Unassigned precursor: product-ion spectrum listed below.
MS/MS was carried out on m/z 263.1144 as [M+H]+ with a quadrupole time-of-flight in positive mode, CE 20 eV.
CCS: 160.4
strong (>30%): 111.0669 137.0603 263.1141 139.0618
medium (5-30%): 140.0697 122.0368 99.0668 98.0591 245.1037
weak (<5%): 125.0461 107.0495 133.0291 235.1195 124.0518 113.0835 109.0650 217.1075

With [M+H]+ as the ion type, we get M = 263.1144 - 1.0073 = 262.1071.
16 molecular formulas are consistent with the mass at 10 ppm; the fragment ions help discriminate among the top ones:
C12H14N4O3 +2.0 ppm, 100%
C9H15FN4O4 -2.3 ppm, 100%
C10H19N2O4P -4.3 ppm, 99%
C7H15ClN8O +5.3 ppm, 100%
Tied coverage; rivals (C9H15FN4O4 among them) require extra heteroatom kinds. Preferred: C12H14N4O3, +2.0 ppm, RDBE 8.
Identify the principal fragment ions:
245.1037 C12H13N4O2+, loss of water (H2O)
140.0697 C7H10NO2+, loss of C5H5N3O
139.0618 C5H7N4O+, loss of C7H8O2
137.0603 C8H9O2+, loss of C4H6N4O
125.0461 C4H5N4O+, loss of C8H10O2
122.0368 C5H4N3O+, loss of C7H11NO2
111.0669 C4H7N4+, loss of C8H8O3
99.0668 C3H7N4+, loss of C9H8O3
Annotated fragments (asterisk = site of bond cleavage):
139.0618 *CC(=O)Nc1n[nH]c(C)n1
137.0603 *COc1ccccc1OC
125.0461 *C(=O)Nc1n[nH]c(C)n1
99.0668 *Nc1n[nH]c(C)n1
This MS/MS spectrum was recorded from COc1ccccc1OCC(=O)Nc1n[nH]c(C)n1, which has the formula C12H14N4O3.
